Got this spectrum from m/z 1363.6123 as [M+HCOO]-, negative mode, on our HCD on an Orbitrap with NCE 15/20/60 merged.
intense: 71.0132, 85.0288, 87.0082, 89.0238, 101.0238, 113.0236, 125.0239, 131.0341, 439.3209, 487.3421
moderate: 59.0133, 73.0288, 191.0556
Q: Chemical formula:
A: C63H98O29
Q: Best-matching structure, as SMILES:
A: CC1OC(OC2C(OC(=O)C34C=CC5(C)C(=CCC6C7(C)CC(O)C(OC8OC(CO)C(O)C(O)C8OC8OCC(OC(=O)CC(C)(O)CC(=O)O)C(O)C8O)C(C)(C)C7CCC65C)C3CC(C)(C)CC4)OCC(O)C2OC2OCC(O)C(O)C2O)C(O)C(O)C1O
Q: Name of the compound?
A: Tubeimoside 1
